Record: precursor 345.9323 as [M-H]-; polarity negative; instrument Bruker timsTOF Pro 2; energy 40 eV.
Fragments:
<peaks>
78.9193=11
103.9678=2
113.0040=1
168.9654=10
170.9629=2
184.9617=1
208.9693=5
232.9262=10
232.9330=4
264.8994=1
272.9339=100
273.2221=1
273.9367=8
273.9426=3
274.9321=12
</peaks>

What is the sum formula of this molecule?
C10H10BrN3O2S2
Tentative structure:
Cc1nnc(NS(=O)(=O)c2ccc(Br)cc2C)s1
